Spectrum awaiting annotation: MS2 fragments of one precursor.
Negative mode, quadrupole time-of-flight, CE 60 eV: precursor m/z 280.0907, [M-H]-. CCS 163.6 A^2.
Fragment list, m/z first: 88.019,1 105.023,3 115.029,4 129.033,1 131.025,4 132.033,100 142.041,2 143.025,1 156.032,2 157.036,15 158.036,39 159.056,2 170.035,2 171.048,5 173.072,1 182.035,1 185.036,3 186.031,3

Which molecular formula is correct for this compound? C13H13F2N3O2
What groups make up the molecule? amide; benzene ring; imidazole
Resolved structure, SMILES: O=C(c1ccc2[nH]c(=O)[nH]c2c1)N(CC(F)F)C1CC1
What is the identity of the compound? N-cyclopropyl-N-(2,2-difluoroethyl)-2-oxo-2,3-dihydro-1H-1,3-benzodiazole-5-carboxamide
